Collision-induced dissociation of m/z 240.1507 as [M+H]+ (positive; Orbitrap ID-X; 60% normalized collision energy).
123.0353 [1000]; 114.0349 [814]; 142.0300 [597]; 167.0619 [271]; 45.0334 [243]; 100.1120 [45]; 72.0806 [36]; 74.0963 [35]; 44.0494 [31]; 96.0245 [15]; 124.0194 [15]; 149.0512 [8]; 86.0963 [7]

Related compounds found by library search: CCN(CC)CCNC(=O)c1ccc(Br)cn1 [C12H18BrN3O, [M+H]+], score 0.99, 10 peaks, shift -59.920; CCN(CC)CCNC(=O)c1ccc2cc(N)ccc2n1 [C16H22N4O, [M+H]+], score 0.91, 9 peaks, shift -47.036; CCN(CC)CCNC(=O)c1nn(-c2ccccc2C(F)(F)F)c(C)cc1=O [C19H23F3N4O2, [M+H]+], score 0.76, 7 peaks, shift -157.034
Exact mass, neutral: 239.1434
Based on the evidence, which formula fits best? C12H18FN3O
Key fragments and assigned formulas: 167.0619 C8H8FN2O+, 123.0353 C6H4FN2+, 100.1120 C6H14N+, 74.0963 C4H12N+, 72.0806 C4H10N+, 44.0494 C2H6N+
Which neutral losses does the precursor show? C4H11N (diethylamine) to 167.0619
What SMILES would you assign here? CCN(CC)CCNC(=O)c1ccc(F)cn1
What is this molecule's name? Melanin probe-1
